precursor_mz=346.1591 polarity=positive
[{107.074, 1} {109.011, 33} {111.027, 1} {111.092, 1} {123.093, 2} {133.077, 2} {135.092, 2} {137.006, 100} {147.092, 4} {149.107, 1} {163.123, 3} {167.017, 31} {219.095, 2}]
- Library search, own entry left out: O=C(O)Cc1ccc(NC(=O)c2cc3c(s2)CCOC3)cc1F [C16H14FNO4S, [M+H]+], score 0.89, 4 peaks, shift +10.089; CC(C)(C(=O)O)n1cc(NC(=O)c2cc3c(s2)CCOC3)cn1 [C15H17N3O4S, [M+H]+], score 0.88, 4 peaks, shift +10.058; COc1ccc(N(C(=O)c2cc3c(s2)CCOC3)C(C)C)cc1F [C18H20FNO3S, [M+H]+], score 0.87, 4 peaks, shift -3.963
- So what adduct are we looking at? [M+H]+
- Uncharged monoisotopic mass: 345.1511
- Predicted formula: C18H23N3O2S
- Calc. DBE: 9
- In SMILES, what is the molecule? O=C(c1cc2c(s1)CCOC2)N1CCCC1c1c(C)nn(C)c1C
- Compound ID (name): 1,3,5-trimethyl-4-(1-{4H,6H,7H-thieno[3,2-c]pyran-2-carbonyl}pyrrolidin-2-yl)-1H-pyrazole
- Instrument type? Bruker timsTOF Pro 2
- CE: 60 eV
- Collision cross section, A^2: 188.2
